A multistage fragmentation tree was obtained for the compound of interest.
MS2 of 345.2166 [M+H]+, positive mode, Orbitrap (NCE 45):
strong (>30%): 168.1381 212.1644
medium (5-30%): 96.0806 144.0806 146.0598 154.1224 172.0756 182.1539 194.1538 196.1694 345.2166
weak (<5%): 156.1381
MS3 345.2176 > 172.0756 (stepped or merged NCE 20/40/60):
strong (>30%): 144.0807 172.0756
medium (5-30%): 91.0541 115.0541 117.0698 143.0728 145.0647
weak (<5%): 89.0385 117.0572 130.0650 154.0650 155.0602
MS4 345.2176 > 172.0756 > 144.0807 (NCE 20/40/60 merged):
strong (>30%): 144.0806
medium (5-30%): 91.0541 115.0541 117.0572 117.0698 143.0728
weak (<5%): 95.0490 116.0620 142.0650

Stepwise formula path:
C20H29N2O3+ -(C9H19NO2)-> C11H10NO+ -(CO)-> C10H10N+
1. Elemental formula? C20H28N2O3
2. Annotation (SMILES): OC(COc1ccc2cc[nH]c2c1)CN1CCC2(CCOCC2)CC1
